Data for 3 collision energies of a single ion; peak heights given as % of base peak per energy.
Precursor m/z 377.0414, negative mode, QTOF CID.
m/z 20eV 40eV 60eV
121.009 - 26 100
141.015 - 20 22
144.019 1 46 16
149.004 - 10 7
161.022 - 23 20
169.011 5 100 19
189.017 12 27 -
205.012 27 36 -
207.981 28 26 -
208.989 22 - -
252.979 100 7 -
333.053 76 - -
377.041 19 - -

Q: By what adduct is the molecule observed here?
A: [M-H]-
Q: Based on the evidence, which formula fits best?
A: C14H13F3N2O5S
Q: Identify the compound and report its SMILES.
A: n1oc(CC)c(NS(=O)(=O)c2ccc(C(=O)O)c(C(F)(F)F)c2)c1C
